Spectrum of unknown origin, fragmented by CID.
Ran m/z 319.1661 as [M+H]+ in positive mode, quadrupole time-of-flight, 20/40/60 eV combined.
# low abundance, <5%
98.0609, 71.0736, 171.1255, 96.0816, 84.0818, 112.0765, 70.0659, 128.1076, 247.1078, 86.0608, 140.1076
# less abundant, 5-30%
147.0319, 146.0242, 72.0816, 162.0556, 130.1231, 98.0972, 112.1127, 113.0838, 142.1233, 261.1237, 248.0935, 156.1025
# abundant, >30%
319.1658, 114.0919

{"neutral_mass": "318.1580", "fragments": "162.0556 C9H8NO2+; 147.0319 C8H5NO2+; 146.0242 C8H4NO2+; 130.1231 C7H16NO+; 114.0919 C6H12NO+; 112.1127 C7H14N+; 98.0972 C6H12N+; 72.0816 C4H10N+", "formula": "C17H22N2O4", "rdbe": "8", "smiles": "COc1cc(C#N)ccc1OCC(=O)N1CC(C)(C)OCC1C"}
